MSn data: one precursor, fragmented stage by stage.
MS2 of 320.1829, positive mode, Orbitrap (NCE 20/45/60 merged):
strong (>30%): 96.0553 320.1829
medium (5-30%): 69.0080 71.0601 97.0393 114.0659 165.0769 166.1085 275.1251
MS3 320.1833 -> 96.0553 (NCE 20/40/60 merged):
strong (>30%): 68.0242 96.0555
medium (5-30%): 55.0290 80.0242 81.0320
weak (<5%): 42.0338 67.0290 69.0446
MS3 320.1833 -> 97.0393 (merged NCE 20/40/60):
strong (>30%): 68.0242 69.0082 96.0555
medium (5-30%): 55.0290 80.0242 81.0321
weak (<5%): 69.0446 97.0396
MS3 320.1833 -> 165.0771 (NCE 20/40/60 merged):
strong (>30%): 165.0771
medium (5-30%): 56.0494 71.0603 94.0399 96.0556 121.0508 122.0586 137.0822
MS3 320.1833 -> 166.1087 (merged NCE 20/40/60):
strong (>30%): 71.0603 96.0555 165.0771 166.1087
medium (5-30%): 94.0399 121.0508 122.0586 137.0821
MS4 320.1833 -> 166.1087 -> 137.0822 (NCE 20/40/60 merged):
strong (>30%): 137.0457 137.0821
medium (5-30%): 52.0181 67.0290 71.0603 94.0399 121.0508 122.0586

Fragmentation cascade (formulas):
C14H22N7O2+ -(C10H17N5O)-> C4H5N2O+
C14H22N7O2+ -(C7H13N3O)-> C7H9N4O+
C14H22N7O2+ -(C7H10N2O2)-> C7H12N5+ -(CH3N)-> C6H9N4+
What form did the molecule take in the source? [M+H]+
What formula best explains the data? C14H21N7O2
Annotated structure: CCCOc1ccc(Oc2nc(NCC)nc(N(C)C)n2)nn1
